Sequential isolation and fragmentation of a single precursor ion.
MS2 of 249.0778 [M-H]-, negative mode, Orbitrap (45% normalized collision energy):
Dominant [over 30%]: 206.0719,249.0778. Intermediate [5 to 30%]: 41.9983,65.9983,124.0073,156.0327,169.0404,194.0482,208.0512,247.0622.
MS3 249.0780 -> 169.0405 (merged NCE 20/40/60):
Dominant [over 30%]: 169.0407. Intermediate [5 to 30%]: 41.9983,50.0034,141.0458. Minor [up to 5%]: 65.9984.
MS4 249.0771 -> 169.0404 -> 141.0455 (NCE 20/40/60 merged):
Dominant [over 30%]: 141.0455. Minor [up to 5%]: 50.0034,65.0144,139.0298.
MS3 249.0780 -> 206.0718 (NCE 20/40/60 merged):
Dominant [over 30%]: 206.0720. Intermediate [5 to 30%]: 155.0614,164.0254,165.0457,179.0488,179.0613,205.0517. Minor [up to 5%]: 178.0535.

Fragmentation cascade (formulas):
C14H9N4O- -(CHNO)-> C13H8N3-
Q: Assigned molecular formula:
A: C14H10N4O
Q: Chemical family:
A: Organoheterocyclic compounds > Pyridines and derivatives > Bipyridines and oligopyridines
Q: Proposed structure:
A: Cc1[nH]c(=O)c(C#N)cc1-c1ccc2nccn2c1
Q: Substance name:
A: Olprinone
